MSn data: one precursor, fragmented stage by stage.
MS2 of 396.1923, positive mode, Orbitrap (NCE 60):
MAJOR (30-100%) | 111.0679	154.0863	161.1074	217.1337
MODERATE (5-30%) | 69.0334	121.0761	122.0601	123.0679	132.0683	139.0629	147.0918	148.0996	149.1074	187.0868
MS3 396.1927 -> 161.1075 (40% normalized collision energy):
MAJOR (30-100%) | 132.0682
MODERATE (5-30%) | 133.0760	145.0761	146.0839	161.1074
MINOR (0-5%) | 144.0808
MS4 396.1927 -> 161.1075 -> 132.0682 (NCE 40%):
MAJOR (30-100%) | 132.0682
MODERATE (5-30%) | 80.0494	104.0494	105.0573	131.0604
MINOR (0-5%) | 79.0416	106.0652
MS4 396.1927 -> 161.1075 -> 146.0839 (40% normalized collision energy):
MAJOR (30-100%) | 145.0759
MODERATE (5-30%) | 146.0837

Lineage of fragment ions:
C22H26N3O4+ -(C12H13NO4)-> C10H13N2+ -(C2H5)-> C8H8N2+
C22H26N3O4+ -(C12H13NO4)-> C10H13N2+ -(CH3)-> C9H10N2+
adduct: [M+H]+
formula: C22H25N3O4
smiles: COc1cc(NC(=O)Nc2ccc3c(c2)CCCN3C(=O)C2CC2)cc(OC)c1
